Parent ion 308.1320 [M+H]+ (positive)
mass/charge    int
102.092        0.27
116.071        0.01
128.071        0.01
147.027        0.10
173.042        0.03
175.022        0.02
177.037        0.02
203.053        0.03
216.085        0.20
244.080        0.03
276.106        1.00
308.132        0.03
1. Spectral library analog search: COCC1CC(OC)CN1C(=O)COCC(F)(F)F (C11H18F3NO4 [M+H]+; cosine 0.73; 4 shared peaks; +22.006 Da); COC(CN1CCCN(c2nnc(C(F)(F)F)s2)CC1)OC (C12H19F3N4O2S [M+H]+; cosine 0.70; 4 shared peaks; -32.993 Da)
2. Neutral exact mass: 307.1242
3. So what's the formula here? C16H21NO3S
4. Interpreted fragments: 276.106 C15H18NO2S+; 216.085 C13H14NS+; 147.027 C9H7S+; 102.092 C5H12NO+
5. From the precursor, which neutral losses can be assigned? CH4O (methanol) to 276.106
6. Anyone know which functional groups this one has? amide; methoxy; benzene ring; thiophene
7. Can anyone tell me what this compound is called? 2-(1-benzothiophen-3-yl)-N-(2,2-dimethoxyethyl)-N-ethylacetamide
8. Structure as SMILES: CCN(CC(OC)OC)C(=O)Cc1csc2ccccc12
9. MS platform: Bruker timsTOF Pro 2
10. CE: 20 eV
11. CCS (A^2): 244.0
